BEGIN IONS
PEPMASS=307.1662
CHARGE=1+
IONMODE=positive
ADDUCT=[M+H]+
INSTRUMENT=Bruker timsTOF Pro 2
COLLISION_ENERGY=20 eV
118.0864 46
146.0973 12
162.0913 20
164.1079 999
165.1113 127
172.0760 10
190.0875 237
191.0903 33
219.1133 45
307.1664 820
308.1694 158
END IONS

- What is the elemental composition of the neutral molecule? C16H22N2O4
- Composition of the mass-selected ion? C16H23N2O4+
- If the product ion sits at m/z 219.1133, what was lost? C4H8O2
- SMILES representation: O=C(NCC1COCCO1)N1CCOC(c2ccccc2)C1
